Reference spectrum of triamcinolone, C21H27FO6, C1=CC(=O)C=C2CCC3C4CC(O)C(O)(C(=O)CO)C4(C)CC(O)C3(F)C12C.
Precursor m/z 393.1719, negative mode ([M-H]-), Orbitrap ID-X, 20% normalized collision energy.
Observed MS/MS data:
345.1491	100	C20H22FO4-
325.1432	33	C20H21O4-
363.1590	4
337.1432	4	C21H21O4-
